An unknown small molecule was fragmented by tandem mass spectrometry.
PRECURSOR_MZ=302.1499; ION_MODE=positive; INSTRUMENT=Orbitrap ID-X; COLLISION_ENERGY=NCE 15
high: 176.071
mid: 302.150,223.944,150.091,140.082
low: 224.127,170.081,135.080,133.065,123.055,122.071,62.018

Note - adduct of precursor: [M+H]+. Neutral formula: C16H19N3O3. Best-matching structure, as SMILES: CCc1onc(C)c1NC(=O)N1CCc2ccc(O)cc2C1.
